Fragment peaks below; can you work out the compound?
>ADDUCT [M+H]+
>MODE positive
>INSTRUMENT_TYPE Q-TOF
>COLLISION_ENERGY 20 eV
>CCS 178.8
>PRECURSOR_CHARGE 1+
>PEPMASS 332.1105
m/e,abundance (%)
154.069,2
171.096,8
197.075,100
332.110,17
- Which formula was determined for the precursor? C13H22N3O3S2+
- Label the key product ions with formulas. 197.075 C9H13N2OS+; 171.096 C8H15N2S+
- Molecular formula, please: C13H21N3O3S2
- Equivalents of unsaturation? 5
- Give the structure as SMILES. CC(C)c1nc(CCNC(=O)NC2CCS(=O)(=O)C2)cs1
